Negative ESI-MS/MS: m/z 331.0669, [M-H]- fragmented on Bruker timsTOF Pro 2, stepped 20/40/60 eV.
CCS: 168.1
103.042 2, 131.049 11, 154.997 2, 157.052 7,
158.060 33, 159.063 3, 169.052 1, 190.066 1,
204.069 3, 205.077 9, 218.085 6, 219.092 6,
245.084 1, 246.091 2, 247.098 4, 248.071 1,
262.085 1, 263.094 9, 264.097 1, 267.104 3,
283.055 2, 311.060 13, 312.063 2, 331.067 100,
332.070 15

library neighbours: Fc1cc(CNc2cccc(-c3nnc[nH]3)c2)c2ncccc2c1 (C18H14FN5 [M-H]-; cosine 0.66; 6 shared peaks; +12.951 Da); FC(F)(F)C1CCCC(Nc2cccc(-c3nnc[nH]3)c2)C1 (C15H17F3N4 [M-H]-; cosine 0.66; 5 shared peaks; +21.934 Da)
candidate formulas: C15H13FN4O2S (-0.4 ppm), C13H16O10 (-0.5 ppm), C14H15ClF6 (-7.4 ppm); 87 CHNOPSFCl formulas within 10 ppm
formula: C15H13FN4O2S
rdbe: 11
groups: aniline nitrogen, sulfonamide, benzene ring, aryl fluoride
smiles: Cc1cccc(S(=O)(=O)Nc2cccc(-c3nnc[nH]3)c2)c1F
name: 2-fluoro-3-methyl-N-[3-(4H-1,2,4-triazol-3-yl)phenyl]benzene-1-sulfonamide
